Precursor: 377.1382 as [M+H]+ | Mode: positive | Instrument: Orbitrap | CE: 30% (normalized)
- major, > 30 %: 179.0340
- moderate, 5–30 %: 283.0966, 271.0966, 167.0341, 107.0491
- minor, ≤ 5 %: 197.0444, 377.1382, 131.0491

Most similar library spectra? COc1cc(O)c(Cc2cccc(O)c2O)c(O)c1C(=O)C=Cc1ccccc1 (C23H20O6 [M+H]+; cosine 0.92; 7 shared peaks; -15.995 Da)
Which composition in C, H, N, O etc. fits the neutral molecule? C23H20O5
Key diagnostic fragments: 107.0491 = hydroxybenzyl
Molecular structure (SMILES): c1(C=CC(=O)c2c(OC)cc(O)c(Cc3ccccc3O)c2O)ccccc1
Q: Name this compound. 2',4'-dihydroxy-3'-(2-hydroxy benzyl)-6'-methoxy chalcone
